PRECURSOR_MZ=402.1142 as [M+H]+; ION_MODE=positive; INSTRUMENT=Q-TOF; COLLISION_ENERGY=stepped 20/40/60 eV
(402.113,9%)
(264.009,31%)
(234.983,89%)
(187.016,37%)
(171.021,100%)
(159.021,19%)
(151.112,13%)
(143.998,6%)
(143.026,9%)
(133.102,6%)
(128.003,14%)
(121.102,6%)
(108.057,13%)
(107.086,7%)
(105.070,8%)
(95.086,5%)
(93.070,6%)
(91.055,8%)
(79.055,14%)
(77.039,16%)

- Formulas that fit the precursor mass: C18H24ClNO5S (+1.4 ppm), C10H21Cl2N9O4 (-6.1 ppm), C13H22Cl2FN5O4 (+9.1 ppm); 168 CHNOPSFCl formulas within 10 ppm
- MolecularFormula: C18H24ClNO5S
- Best-matching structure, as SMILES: COc1cc(Cl)c(S(=O)(=O)N2CC3(CCOCC3)C2C2CC2)cc1OC
